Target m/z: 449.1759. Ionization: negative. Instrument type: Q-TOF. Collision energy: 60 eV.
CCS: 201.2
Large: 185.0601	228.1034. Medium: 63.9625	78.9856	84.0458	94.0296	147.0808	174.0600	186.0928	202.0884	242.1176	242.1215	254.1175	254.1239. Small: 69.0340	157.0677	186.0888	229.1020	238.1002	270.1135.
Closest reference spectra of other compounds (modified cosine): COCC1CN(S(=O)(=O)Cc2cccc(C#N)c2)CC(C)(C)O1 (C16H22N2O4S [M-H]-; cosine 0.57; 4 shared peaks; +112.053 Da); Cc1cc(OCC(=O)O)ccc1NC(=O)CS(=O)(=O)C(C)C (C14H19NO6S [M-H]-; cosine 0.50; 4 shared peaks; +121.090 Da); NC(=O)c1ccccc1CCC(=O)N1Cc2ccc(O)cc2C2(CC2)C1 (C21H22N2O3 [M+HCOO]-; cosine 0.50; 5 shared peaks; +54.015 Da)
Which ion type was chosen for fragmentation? [M+HCOO]-
Formulas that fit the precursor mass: C21H28N2O4S (+1.8 ppm), C26H25FO3 (-2.7 ppm), C16H29ClN6O2S (+3.9 ppm), C11H30Cl2N10S (+6.0 ppm); 124 CHNOPSFCl formulas within 10 ppm
What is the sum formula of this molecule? C21H28N2O4S
Which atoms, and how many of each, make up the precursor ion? C22H29N2O6S-
Hydrogen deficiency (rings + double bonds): 9
In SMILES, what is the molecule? c1cc(C)c(C)c2occ(CC(=O)NC3CS(=O)(=O)CC3N3CCCCC3)c12
